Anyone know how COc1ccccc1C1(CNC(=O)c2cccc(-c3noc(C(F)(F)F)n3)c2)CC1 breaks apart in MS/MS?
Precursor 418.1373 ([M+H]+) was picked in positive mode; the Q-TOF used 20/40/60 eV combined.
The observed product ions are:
INTENSE [over 30%]	161.096, 241.023
MODERATE [5 to 30%]	418.138, 146.073, 91.055, 144.032, 105.070, 121.065
Ion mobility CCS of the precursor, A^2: 196.1
